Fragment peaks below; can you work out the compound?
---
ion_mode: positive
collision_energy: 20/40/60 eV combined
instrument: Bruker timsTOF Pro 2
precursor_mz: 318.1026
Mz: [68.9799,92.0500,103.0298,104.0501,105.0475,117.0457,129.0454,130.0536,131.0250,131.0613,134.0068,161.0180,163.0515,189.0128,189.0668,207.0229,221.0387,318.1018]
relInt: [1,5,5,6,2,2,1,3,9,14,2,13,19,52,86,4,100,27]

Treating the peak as [M+H]+ leaves a neutral of 318.1026 - 1.0073 = 317.0953 Da.
formula_candidates=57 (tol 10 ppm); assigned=C14H15N5O2S; error=+2.1 ppm; rdbe=10
How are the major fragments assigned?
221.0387 C10H9N2O2S+, loss of C4H7N3
207.0229 C9H7N2O2S+, loss of C5H9N3
189.0668 C10H9N2O2+, loss of C4H7N3S
189.0128 C9H5N2OS+, loss of C5H11N3O
163.0515 C8H7N2O2+, loss of C6H9N3S
161.0180 C8H5N2S+, loss of C6H11N3O2
131.0613 C8H7N2+, loss of C6H9N3O2S
131.0250 C7H3N2O+, loss of C7H13N3OS
Give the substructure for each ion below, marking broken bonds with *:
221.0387 *SCc1cn2cccc(C(=O)OC)c2n1
207.0229 *OC(=O)c1cccn2cc(CS*)nc12
189.0668 *Cc1cn2cccc(C(=O)OC)c2n1
189.0128 *SCc1cn2cccc(C(*)=O)c2n1
The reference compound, CCn1cnnc1SCc1cn2cccc(C(=O)OC)c2n1, has the formula C14H15N5O2S.
